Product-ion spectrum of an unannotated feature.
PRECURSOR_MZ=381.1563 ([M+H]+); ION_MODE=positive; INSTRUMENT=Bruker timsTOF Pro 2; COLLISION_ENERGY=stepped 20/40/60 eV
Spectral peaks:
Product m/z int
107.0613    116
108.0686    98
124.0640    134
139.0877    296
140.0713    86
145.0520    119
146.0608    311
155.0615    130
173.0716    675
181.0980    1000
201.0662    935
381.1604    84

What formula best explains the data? C20H20N4O4. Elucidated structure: COc1ccc(NC(C)=O)cc1NC(=O)Cc1nn(C)c(=O)c2ccccc12.
